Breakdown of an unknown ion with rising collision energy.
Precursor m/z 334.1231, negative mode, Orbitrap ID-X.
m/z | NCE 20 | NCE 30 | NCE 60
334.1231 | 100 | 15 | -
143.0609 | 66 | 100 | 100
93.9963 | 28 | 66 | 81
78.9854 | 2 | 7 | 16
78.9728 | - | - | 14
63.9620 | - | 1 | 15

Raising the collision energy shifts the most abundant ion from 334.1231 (C16H20N3O3S-) to 143.0609 (C9H7N2-).
{"adduct": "[M-H]-", "formula": "C16H21N3O3S", "smiles": "n1ccn(CC2CC(O)C(NS(C)(=O)=O)C2)c1-c1ccccc1"}
